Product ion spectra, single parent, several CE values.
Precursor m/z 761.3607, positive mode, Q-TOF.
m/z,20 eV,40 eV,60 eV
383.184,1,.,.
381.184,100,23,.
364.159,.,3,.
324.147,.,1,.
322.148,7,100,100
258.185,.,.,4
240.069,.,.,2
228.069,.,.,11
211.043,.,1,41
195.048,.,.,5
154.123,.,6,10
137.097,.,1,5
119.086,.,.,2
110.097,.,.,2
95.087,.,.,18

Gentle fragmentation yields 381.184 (C19H29N2O4S+) as the main ion, while stronger fragmentation makes 322.148 (C17H24NO3S+) the main ion.
Ion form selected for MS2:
[2M+H]+
For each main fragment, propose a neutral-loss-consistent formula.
381.184 C19H29N2O4S+; 322.148 C17H24NO3S+; 228.069 C10H14NO3S+; 211.043 C10H11O3S+; 154.123 C9H16NO+; 95.087 C7H11+
Which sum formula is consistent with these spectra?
C19H28N2O4S
Structure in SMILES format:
CC1(C)Cc2cccc(S(=O)(=O)NC(CC(N)=O)C3CCCCC3)c2O1
